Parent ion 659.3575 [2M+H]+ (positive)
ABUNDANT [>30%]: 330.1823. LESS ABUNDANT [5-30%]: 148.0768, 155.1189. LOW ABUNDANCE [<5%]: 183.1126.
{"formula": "C18H23N3O3", "precursor_ion": "C36H47N6O6+", "fragments": "330.1823 C18H24N3O3+; 155.1189 C8H15N2O+; 148.0768 C9H10NO+", "groups": "amide; lactam; secondary amine; benzene ring; piperidine", "smiles": "O=C(C1NCCOc2ccccc21)N1CCC2(CCNC2=O)CC1", "instrument": "Bruker timsTOF Pro 2", "collision_energy": "40 eV", "ccs": "244.8"}
